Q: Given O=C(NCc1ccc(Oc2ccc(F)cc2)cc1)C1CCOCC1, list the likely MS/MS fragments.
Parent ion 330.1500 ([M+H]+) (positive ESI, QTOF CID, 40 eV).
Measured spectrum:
30-100%: 201.0720 [C13H10FO+] | 5-30%: 153.0704 [C12H9+]	173.0768 [C12H10F+] | 0-5%: 152.0627	171.0610 [C12H8F+]
